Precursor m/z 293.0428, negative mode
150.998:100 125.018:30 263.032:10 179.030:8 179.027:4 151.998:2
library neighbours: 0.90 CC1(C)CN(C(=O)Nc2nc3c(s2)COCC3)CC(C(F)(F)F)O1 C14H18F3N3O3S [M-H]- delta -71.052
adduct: [M-H]-
candidate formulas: C15H9F3O3 (-1.0 ppm), C13H14N2O2S2 (+1.4 ppm), C12H16ClFO3S (+2.7 ppm), C8H6F4N6O2 (+4.2 ppm); 68 CHNOPSFCl formulas within 10 ppm
formula: C13H14N2O2S2
neutral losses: CH2O (formaldehyde) to 263.032
smiles: c1(NC(=O)c2sccc2CC)nc2c(s1)COCC2
name: 3-ethyl-N-{4H,6H,7H-pyrano[4,3-d][1,3]thiazol-2-yl}thiophene-2-carboxamide
instrument: Bruker timsTOF Pro 2
collision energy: 40 eV
ccs: 170.5
